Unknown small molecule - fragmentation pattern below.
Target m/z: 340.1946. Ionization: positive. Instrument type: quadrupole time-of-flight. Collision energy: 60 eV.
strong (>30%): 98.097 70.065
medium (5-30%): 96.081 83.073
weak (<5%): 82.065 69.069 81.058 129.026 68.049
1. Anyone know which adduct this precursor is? [M+H]+
2. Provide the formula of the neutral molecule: C16H23F2N5O
3. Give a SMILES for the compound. CN1CCC(N2CCC(NC(=O)c3cc(C(F)F)ncn3)C2)CC1
